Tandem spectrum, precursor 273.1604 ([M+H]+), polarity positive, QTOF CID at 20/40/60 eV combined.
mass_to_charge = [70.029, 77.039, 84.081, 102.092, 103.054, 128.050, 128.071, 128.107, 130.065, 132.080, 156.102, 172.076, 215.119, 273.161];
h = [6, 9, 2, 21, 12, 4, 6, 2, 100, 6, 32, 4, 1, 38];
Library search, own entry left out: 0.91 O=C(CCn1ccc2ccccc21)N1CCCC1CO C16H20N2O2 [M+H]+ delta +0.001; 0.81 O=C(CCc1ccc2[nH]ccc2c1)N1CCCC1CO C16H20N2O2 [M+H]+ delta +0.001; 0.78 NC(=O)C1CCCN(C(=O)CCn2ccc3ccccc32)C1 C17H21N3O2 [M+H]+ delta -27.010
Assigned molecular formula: C16H20N2O2
Marker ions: 77.039 = phenyl
Number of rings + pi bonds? 8
2D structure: CC1CN(C(=O)CCn2ccc3ccccc32)CCO1
